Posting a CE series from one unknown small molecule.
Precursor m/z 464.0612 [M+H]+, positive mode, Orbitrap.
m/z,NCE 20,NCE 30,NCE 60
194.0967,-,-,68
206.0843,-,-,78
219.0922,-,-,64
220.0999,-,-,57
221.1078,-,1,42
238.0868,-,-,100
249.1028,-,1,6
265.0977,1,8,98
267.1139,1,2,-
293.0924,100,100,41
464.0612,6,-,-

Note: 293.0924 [C17H13N2O3+] is the top peak at low CE, replaced by 238.0868 [C15H12NO2+] once the energy is high.
1. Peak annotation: 293.0924 C17H13N2O3+; 265.0977 C16H13N2O2+; 238.0868 C15H12NO2+; 221.1078 C15H13N2+; 220.0999 C15H12N2+; 219.0922 C15H11N2+; 206.0843 C14H10N2+; 194.0967 C14H12N+
2. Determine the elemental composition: C23H18BrN3O3
3. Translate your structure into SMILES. Cc1cc(C=C(C#N)C(=O)Nc2cccc(Br)c2)c(C)n1-c1ccc(C(=O)O)cc1
